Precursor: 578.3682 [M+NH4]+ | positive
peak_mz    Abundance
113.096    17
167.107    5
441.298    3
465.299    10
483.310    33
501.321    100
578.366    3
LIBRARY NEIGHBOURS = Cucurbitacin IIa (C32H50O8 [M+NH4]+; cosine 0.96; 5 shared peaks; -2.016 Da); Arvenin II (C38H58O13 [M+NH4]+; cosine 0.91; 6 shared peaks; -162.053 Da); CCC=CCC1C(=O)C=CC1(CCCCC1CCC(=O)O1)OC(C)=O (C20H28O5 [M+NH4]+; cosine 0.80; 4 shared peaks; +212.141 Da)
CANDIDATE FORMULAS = C32H48O8 (-1.0 ppm), C25H45F5N4O4 (-3.1 ppm), C33H50ClFN2S (-4.2 ppm), C23H51Cl2FN8S (+4.5 ppm); 103 CHNOPSFCl formulas within 5 ppm
FORMULA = C32H48O8
CLASS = Lipids and lipid-like molecules / Steroids and steroid derivatives
NP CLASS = Terpenoids; Triterpenoids; Cucurbitane triterpenoids
SMILES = C1(O)CC2C(=CCC3C2(C)C(=O)CC2(C)C(C(C)(O)C(=O)CCC(C)(C)OC(C)=O)C(O)CC32C)C(C)(C)C1=O
NAME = Dihydrocucurbitacin b
MAIN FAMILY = Cucurbitaceae
INSTRUMENT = Orbitrap ID-X
COLLISION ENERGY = NCE 15
